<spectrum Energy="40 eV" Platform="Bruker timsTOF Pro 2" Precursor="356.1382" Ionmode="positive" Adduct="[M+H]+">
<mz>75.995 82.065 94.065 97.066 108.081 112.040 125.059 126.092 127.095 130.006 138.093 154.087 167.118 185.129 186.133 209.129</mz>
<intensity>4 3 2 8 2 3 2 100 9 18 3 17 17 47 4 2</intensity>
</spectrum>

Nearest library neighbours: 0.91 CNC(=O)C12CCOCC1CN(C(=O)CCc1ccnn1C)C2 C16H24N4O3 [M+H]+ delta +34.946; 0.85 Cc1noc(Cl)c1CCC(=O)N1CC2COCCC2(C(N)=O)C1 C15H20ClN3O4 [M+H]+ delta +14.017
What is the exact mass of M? 355.1299
What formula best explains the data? C16H22ClN3O4
Fragmentation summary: 185.129 C9H17N2O2+, 130.006 C5H5ClNO+, 126.092 C7H12NO+
Structure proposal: CNC(=O)C12CCOCC1CN(C(=O)CCc1c(C)noc1Cl)C2
